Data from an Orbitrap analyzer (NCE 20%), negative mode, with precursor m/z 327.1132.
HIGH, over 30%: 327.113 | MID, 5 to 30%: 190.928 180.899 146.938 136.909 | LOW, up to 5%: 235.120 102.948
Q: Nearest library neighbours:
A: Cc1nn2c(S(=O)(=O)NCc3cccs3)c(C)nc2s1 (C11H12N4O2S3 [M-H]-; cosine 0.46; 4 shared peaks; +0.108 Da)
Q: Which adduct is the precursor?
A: [M-H]-
Q: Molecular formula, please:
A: C13H20N4O4S
Q: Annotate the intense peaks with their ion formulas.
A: 235.120 C11H15N4O2-
Q: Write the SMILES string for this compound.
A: O=c1cc(N2CC3CN(S(=O)(=O)CC)CC3C2)[nH]c(=O)n1C
